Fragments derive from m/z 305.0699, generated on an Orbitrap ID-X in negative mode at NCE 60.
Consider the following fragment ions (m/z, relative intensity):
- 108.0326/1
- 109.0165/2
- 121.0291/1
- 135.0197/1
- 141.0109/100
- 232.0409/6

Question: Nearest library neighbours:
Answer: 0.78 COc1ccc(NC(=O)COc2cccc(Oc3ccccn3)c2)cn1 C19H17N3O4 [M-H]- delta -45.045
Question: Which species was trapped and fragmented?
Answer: [M-H]-
Question: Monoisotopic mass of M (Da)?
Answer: 306.0771
Question: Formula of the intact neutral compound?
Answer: C15H15ClN2O3
Question: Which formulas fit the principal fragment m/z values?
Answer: 141.0109 C7H6ClO-
Question: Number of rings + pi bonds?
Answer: 9
Question: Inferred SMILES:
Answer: COc1ccc(NC(=O)COc2ccc(Cl)cc2C)cn1
